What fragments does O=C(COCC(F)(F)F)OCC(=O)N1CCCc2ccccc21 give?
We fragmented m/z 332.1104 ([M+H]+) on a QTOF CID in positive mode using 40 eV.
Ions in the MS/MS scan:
large (over 30%) | 118.0657
medium (5 to 30%) | 113.0214, 134.0968, 146.0606, 146.0970, 174.0920
small (up to 5%) | 91.0545, 106.0654, 131.0729, 192.1027, 204.1018
